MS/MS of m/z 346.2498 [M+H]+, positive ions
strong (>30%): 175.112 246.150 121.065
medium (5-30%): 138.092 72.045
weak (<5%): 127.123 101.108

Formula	C20H31N3O2
Fragments	246.150 C15H20NO2+; 175.112 C12H15O+; 121.065 C8H9O+
Rdbe	7
Groups	amide; methoxy; tertiary amine; benzene ring; piperazine
Smiles	COc1ccc(C2(C(=O)NCCN3CCN(C)CC3)CCCC2)cc1
Instrument	Bruker timsTOF Pro 2
Collision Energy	40 eV
Ccs	188.2
